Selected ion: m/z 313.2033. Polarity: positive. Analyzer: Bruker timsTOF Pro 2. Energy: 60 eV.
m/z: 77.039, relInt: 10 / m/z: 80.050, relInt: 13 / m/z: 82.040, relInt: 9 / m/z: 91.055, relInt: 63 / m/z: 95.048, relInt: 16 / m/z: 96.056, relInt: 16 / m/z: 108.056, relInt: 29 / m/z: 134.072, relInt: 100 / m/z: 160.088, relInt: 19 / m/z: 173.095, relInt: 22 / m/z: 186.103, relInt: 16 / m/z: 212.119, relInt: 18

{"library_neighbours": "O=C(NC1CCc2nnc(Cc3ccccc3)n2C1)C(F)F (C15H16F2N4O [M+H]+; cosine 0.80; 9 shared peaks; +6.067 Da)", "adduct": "[M+H]+", "formula": "C18H24N4O", "precursor_ion": "C18H25N4O+", "fragments": "212.119 C13H14N3+, 160.088 C9H10N3+, 134.072 C7H8N3+, 108.056 C5H6N3+, 91.055 C7H7+", "diagnostic_ions": "91.055 = benzyl/tropylium, 77.039 = phenyl", "smiles": "CC(C)CC(=O)NC1CCc2nnc(Cc3ccccc3)n2C1"}
